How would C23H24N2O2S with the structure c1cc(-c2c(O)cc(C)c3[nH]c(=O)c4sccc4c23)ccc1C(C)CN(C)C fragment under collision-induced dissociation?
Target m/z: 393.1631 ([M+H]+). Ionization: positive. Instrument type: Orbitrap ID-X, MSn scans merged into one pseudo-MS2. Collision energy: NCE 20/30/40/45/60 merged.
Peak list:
| m/z | rel. int. |
|---|---|
| 58.0651 | 17 |
| 202.0321 | 15 |
| 230.0272 | 9 |
| 286.0862 | 8 |
| 302.0634 | 9 |
| 305.0504 | 15 |
| 306.0585 | 22 |
| 307.0664 | 9 |
| 315.1256 | 24 |
| 320.0741 | 75 |
| 348.1050 | 61 |
| 393.1623 | 100 |
